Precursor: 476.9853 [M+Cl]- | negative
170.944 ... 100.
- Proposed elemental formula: C20H15BrN2O5
- Inferred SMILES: O=C(NN=Cc1ccc(COc2ccc(Br)cc2)o1)c1ccc2c(c1)OCO2
- Instrument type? Orbitrap ID-X
- Which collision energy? NCE 20%
